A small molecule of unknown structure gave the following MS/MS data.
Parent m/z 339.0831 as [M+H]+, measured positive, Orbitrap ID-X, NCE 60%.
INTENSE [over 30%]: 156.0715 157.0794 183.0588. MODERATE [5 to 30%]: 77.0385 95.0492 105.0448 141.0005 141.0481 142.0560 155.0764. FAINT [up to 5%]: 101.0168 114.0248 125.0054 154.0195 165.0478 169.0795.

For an [M+H]+ ion, the uncharged species has mass 339.0831 - 1.0073 = 338.0758 Da.
Exam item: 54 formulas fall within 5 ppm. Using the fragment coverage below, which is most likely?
C15H18N2O3S2 -0.2 ppm, 100%
C13H12F2N6OS -0.9 ppm, 97%
C9H19N6O2PS2 +2.9 ppm, 100%
C12H16F2N2O5S +3.0 ppm, 100%
C12H19FN2O4S2 -3.6 ppm, 100%
Result: C15H18N2O3S2 (-0.2 ppm, RDBE 8). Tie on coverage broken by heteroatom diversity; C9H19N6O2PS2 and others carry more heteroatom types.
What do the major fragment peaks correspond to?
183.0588 C8H11N2OS+, loss of C7H8O2S
157.0794 C7H13N2S+, loss of C8H6O3S
156.0715 C7H12N2S+, loss of C8H7O3S
142.0560 C6H10N2S+, loss of C9H9O3S
141.0481 C6H9N2S+, loss of C9H10O3S
141.0005 C6H5O2S+, loss of C9H14N2OS
125.0054 C6H5OS+, loss of C9H14N2O2S
77.0385 C6H5+, loss of C9H14N2O3S2; phenyl
Explained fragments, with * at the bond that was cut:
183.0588 *C(=O)Nc1nc(C(C)(C)C)cs1
157.0794 *Nc1nc(C(C)(C)C)cs1
156.0715 *Nc1nc(C(C)(C)C)cs1
141.0005 *S(=O)(=O)c1ccccc1
Correct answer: CC(C)(C)c1csc(NC(=O)CS(=O)(=O)c2ccccc2)n1 with formula C15H18N2O3S2
